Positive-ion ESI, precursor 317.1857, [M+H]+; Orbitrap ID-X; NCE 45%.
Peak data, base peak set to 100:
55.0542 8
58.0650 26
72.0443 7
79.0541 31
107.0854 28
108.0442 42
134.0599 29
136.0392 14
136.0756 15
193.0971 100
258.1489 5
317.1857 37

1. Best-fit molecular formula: C18H24N2O3
2. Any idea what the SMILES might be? CN1CCOc2ccc(NC(=O)CCC3CCCC3)cc2C1=O
